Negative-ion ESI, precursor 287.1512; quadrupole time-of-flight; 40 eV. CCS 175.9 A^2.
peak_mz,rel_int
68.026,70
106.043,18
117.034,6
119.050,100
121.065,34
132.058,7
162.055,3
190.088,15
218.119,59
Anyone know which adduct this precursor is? [M-H]-. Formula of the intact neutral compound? C15H20N4O2. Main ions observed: 218.119 C13H16NO2-, 190.088 C11H12NO2-, 121.065 C8H9O-, 119.050 C8H7O-, 68.026 C2H2N3-. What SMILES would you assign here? CC(CCc1ccc(O)cc1)NC(=O)CCn1ccnn1. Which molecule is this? N-[4-(4-hydroxyphenyl)butan-2-yl]-3-(1H-1,2,3-triazol-1-yl)propanamide.
